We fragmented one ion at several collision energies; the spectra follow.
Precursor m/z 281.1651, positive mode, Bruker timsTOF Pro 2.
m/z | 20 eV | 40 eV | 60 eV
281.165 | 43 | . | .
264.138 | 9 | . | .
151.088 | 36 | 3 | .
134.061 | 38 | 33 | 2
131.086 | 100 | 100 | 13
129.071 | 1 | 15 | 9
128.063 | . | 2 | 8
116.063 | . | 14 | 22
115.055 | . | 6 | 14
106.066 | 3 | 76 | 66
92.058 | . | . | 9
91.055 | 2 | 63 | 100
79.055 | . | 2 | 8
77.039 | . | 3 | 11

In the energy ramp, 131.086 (C10H11+) starts as the base peak and 91.055 (C7H7+) ends as it.
1. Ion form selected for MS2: [M+H]+
2. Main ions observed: 151.088 C8H11N2O+, 134.061 C8H8NO+, 131.086 C10H11+, 129.071 C10H9+, 116.063 C9H8+, 115.055 C9H7+, 106.066 C7H8N+, 91.055 C7H7+
3. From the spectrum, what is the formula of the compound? C18H20N2O
4. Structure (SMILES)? NC(=O)c1ccc(CNC2CCc3ccccc3C2)cc1
